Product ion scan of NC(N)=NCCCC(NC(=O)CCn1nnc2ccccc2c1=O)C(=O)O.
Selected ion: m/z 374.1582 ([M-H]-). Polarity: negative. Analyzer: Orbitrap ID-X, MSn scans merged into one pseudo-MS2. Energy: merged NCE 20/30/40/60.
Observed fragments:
major, >30% at m/z 41.0142 / 70.0295 / 90.0344 / 118.0293 / 141.1027 / 146.0351 / 185.0922 / 227.1136.
moderate, 5-30% at m/z 41.9982 / 50.0033 / 58.0407 / 64.0190 / 83.0611 / 85.0767 / 131.0815 / 166.0977 / 210.0873.
minor, <5% at m/z 55.0186 / 124.0762 / 173.1030.
